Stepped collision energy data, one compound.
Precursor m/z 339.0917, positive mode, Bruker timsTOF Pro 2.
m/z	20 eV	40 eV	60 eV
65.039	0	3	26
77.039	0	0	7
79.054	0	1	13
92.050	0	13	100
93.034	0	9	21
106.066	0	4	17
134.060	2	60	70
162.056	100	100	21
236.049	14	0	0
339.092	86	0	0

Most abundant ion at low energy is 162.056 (C9H8NO2+); at high energy it is 92.050 (C6H6N+).
1. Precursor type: [M+H]+
2. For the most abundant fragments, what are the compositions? 162.056 C9H8NO2+, 134.060 C8H8NO+, 106.066 C7H8N+, 92.050 C6H6N+, 79.054 C6H7+
3. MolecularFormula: C17H14N4O2S
4. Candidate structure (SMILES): CC(=O)Nc1cccc(C(=O)Nc2nc(-c3ccccc3)ns2)c1
